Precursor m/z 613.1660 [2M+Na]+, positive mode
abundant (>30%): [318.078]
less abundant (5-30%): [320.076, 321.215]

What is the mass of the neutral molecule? 295.0878. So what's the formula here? C14H17NO4S. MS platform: Bruker timsTOF Pro 2. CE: 20 eV. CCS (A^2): 244.3.
